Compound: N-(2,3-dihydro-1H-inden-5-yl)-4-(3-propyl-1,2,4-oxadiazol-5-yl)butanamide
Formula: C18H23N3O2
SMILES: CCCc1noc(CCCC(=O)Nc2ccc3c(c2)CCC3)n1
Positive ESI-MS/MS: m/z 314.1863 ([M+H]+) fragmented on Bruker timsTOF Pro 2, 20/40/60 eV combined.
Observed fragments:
strong (>30%): 181.098 [C9H13N2O2+] 139.051 [C6H7N2O2+] 134.097 [C9H12N+]
medium (5-30%): 85.076 [C4H9N2+] 86.060 [C4H8NO+] 314.186 [C18H24N3O2+] 111.056 [C5H7N2O+] 106.066 [C7H8N+] 132.081 [C9H10N+] 115.055 [C9H7+] 170.097 [C12H12N+] 117.070 [C9H9+]
weak (<5%): 96.044 [C5H6NO+] 69.008 [C2HN2O+] 296.176 [C18H22N3O+]
